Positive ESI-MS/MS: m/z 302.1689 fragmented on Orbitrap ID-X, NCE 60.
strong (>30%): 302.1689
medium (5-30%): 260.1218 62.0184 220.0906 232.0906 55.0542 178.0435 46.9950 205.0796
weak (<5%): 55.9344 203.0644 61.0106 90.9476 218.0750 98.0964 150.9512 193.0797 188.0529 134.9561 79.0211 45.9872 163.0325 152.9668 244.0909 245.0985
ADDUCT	[M+H]+
FORMULA	C17H23N3S
GROUPS	aniline nitrogen, thiophene, pyrimidine
SMILES	CC1CCc2c(sc3ncnc(N4CCCCCC4)c23)C1
